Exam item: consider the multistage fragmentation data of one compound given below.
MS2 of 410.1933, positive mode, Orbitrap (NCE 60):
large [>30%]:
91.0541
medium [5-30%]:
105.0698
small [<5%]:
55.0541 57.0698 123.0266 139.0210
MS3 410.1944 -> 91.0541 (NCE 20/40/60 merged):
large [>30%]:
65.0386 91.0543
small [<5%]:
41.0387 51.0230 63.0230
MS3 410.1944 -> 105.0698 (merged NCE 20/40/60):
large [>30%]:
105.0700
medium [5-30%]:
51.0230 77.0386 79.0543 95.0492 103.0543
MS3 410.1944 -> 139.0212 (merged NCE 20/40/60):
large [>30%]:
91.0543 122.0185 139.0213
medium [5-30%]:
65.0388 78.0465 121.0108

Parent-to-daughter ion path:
C20H32N3O2S2+ -(C13H25N3O2S2)-> C7H7+
C20H32N3O2S2+ -(C12H23N3O2S2)-> C8H9+
C20H32N3O2S2+ -(C13H25N3OS)-> C7H7OS+
- Give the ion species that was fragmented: [M+H]+
- Best-fit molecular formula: C20H31N3O2S2
- To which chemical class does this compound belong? Benzenesulfonamides
- Deduced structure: c1cc(CCCCCCCCCCCC)ccc1S(=O)(=O)Nc1nncs1
